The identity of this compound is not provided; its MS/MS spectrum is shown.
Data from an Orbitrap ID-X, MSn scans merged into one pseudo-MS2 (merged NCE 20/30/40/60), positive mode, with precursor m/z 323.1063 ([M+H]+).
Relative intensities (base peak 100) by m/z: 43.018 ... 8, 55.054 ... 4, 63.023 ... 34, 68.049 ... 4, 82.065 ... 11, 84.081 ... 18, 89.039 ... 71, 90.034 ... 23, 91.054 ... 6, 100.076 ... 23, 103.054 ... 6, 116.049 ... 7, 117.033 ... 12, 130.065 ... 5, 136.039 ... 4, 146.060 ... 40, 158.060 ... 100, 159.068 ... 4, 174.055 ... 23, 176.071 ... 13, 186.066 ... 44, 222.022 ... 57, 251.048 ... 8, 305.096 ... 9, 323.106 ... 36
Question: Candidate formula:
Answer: C15H18N2O4S
Question: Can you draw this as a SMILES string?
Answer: Cc1nc(-c2ccc(S(=O)(=O)N3CCC(CO)C3)cc2)co1
